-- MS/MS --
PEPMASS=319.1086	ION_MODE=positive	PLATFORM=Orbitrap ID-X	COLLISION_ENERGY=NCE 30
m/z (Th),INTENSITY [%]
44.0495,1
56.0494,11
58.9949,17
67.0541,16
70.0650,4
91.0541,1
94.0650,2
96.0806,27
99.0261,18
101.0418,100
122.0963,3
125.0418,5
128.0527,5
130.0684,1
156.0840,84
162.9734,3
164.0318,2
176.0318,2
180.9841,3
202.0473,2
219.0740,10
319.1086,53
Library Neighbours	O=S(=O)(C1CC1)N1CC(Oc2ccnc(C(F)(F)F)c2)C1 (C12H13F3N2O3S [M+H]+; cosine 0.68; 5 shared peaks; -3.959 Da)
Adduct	[M+H]+
Formula	C14H17F3N2OS
Groups	tertiary amine, thioether, pyridine, trifluoromethyl
Smiles	FC(F)(F)c1cc(OC2CN(C3CCSCC3)C2)ccn1
Name	4-{[1-(thian-4-yl)azetidin-3-yl]oxy}-2-(trifluoromethyl)pyridine
